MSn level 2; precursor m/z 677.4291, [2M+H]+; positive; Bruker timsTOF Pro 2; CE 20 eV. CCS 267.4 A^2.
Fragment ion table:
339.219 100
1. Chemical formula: C20H26N4O
2. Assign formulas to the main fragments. 339.219 C20H27N4O+
